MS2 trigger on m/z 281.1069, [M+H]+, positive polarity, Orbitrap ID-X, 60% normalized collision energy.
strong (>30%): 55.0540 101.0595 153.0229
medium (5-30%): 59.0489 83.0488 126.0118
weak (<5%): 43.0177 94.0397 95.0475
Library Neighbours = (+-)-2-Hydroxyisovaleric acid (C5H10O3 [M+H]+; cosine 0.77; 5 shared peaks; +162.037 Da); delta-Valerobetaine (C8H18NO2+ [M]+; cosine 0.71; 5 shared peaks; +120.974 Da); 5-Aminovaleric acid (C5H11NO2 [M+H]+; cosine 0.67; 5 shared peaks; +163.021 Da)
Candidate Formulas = C6H15F3N4O5 (+0.6 ppm), C12H16N4O2S (+0.8 ppm), C20H12N2 (-1.5 ppm), C9H17FN4O3S (-3.3 ppm); 13 CHNOPSFCl formulas within 5 ppm
Formula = C12H16N4O2S
Fragments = 153.0229 C5H5N4S+; 101.0595 C5H9O2+; 55.0540 C4H7+
Smiles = CCOC(=O)CCC(C)Sc1nc2ncncc2[nH]1
